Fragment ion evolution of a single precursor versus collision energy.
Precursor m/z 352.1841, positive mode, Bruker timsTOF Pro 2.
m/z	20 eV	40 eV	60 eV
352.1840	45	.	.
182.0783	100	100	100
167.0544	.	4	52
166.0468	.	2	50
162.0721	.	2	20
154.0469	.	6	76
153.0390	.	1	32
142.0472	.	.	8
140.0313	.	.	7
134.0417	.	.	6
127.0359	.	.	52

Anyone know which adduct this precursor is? [M+H]+. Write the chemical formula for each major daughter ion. 182.0783 C10H10F2N+, 167.0544 C9H7F2N+, 166.0468 C9H6F2N+, 154.0469 C8H6F2N+, 153.0390 C8H5F2N+, 127.0359 C7H5F2+. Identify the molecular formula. C18H23F2N3O2. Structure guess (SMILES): CC(=O)NC1CCCN(C(=O)CN2CCCc3cc(F)c(F)cc32)C1.
